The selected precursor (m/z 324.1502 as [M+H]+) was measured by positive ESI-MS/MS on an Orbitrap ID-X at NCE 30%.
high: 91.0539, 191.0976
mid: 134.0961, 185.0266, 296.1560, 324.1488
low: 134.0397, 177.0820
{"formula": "C19H18FN3O", "groups": "lactam, tertiary amine, nitrile, benzene ring, piperazine, aryl fluoride", "smiles": "N#Cc1ccc(CN2CCN(Cc3ccccc3)C(=O)C2)c(F)c1"}
